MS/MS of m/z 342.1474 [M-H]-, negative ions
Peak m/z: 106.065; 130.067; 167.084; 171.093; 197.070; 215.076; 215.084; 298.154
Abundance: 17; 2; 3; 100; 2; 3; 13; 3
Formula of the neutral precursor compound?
C18H21N3O4
RDBE:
10
Tentative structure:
Cc1ccccc1-n1ncc(C(=O)N2CCOC(CC(=O)O)C2)c1C
Structure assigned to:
2-{4-[5-methyl-1-(2-methylphenyl)-1H-pyrazole-4-carbonyl]morpholin-2-yl}acetic acid
Instrument:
Bruker timsTOF Pro 2
Collision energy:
40 eV
Collision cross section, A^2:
190.4
